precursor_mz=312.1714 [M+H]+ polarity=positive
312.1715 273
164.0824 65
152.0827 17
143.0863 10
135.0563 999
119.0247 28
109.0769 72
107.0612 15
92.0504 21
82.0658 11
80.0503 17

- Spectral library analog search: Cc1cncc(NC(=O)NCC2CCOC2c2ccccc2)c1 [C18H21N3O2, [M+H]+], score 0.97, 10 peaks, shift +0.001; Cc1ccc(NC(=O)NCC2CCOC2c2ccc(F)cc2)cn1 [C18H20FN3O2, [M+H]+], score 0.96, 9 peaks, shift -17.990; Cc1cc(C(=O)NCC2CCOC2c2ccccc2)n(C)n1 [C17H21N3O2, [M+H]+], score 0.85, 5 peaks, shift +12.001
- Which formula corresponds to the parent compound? C18H21N3O2
- Key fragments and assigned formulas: 164.0824 C8H10N3O+; 135.0563 C7H7N2O+; 109.0769 C6H9N2+
- How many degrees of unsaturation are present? 10
- Proposed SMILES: Cc1ccc(NC(=O)NCC2CCOC2c2ccccc2)cn1
- Instrument: Bruker timsTOF Pro 2
- Energy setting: 20/40/60 eV combined
- CCS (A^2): 175.9
